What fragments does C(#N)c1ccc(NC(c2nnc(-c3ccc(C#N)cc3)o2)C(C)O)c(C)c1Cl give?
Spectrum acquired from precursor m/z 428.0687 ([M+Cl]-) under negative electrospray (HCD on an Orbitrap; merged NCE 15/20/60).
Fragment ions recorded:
<moz>348.064 127.030 321.054 175.006 145.040 193.017</moz>
<h>100 26 14 13 9 4</h>
